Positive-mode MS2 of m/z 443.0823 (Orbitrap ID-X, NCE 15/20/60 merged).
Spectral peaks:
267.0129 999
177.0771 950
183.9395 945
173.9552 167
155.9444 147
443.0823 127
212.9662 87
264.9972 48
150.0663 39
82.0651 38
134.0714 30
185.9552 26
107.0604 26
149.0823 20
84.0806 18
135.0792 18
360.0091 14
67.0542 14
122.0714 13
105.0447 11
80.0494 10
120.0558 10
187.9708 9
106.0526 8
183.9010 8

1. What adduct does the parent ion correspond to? [M+H]+
2. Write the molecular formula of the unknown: C19H19BrN6O2
3. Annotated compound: 2-{[1-(5-bromopyridine-3-carbonyl)piperidin-4-yl]oxy}-5-(1-methyl-1H-pyrazol-4-yl)pyrimidine
4. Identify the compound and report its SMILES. n1cc(-c2cnn(C)c2)cnc1OC1CCN(C(=O)c2cncc(Br)c2)CC1
